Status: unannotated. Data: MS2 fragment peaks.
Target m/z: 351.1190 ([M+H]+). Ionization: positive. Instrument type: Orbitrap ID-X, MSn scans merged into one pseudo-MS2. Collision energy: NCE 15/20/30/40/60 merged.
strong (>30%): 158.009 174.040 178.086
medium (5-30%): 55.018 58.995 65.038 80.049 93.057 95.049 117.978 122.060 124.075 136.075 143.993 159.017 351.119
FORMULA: C17H22N2O2S2
SMILES: COc1ccc(NC(=O)CCSc2nc(C(C)(C)C)cs2)cc1
